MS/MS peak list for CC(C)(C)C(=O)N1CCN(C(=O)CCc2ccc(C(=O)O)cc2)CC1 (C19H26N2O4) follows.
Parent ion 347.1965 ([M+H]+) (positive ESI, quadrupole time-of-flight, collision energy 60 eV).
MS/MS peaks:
m/z=186.046; height=7
m/z=170.086; height=9
m/z=103.055; height=100
m/z=100.078; height=71
